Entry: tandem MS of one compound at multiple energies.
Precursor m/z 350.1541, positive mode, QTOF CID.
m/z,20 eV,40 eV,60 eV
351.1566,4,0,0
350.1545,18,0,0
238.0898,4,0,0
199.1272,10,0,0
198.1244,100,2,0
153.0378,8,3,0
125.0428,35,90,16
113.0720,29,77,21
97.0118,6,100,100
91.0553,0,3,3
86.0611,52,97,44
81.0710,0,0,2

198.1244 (C9H16N3O2+) rules the low-energy spectrum, and 97.0118 (C5H5S+) rules the high-energy one.
adduct	[M+H]+
formula	C17H23N3O3S
name	2-methyl-1-{3-[5-(propan-2-yl)-1,3,4-oxadiazol-2-yl]morpholin-4-yl}-3-(thiophen-2-yl)propan-1-one
smiles	CC(Cc1cccs1)C(=O)N1CCOCC1c1nnc(C(C)C)o1
